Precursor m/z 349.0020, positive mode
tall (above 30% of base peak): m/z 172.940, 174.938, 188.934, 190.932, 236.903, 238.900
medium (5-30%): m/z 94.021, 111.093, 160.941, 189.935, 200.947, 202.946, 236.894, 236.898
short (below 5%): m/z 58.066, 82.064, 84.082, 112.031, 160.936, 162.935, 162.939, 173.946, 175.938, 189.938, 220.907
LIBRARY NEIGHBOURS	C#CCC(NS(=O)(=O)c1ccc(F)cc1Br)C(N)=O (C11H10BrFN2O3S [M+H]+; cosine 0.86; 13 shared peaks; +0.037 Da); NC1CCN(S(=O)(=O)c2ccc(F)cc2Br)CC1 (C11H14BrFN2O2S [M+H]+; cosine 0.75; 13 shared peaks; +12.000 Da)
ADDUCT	[M+H]+
FORMULA	C12H14BrFN2O2S
GROUPS	nitrile; sulfonamide; benzene ring; aryl fluoride; aryl bromide
SMILES	CCN(CC(C)C#N)S(=O)(=O)c1ccc(Br)cc1F
INSTRUMENT	Bruker timsTOF Pro 2
COLLISION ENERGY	40 eV
CCS	161.5
